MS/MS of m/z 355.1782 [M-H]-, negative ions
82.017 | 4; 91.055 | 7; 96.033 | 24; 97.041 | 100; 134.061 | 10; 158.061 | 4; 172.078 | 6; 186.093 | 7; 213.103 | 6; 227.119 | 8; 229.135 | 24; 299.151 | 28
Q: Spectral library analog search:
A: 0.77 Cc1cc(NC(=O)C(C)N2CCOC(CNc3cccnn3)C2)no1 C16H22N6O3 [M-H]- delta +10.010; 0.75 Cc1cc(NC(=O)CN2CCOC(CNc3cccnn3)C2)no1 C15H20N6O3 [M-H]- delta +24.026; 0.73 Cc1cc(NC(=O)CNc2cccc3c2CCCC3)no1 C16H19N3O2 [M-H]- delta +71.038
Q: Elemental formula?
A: C19H24N4O3
Q: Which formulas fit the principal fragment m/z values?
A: 299.151 C16H19N4O2-, 229.135 C14H17N2O-, 134.061 C8H8NO-, 97.041 C4H5N2O-, 96.033 C4H4N2O-
Q: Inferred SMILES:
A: Cc1cc(NC(=O)CN2CCC(NC(=O)c3ccccc3C)CC2)no1
Q: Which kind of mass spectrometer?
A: Bruker timsTOF Pro 2
Q: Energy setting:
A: 40 eV
Q: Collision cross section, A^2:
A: 187.4
